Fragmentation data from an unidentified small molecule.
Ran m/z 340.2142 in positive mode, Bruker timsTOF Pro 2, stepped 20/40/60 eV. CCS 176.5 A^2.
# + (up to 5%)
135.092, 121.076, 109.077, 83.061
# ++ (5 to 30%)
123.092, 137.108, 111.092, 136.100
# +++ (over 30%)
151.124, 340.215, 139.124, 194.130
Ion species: [M+H]+
Candidate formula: C19H25N5O
Suggested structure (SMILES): CCc1nn(C)c(CC)c1CNC(=O)NC(C)c1ccc(C#N)cc1
